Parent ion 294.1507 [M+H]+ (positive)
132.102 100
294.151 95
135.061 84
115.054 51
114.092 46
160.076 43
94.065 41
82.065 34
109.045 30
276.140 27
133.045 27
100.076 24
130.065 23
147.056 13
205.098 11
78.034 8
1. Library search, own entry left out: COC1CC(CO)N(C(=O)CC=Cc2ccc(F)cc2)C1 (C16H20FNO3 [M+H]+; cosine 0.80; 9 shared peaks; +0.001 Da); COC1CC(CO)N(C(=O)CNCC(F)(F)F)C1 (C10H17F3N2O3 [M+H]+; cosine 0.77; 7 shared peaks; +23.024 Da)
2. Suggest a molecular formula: C16H20FNO3
3. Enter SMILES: COC1CC(CO)N(C(=O)CC=Cc2ccccc2F)C1
4. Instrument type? Bruker timsTOF Pro 2
5. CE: stepped 20/40/60 eV
6. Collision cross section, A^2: 169.1
